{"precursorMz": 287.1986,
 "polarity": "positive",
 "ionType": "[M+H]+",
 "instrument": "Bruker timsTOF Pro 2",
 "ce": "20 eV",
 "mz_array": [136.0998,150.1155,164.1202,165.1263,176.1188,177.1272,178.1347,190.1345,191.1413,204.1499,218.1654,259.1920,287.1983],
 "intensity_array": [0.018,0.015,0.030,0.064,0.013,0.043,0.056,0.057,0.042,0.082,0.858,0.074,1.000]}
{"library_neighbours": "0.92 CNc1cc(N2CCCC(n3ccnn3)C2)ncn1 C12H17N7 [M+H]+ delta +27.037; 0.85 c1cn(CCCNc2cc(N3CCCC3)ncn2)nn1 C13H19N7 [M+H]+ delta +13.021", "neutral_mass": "286.1906", "formula": "C15H22N6", "fragments": "218.1654 C13H20N3+, 204.1499 C12H18N3+, 191.1413 C11H17N3+, 190.1345 C11H16N3+, 178.1347 C10H16N3+, 177.1272 C10H15N3+, 165.1263 C9H15N3+, 164.1202 C9H14N3+", "smiles": "CCc1cc(N2CCCC(n3ccnn3)C2)nc(CC)n1"}
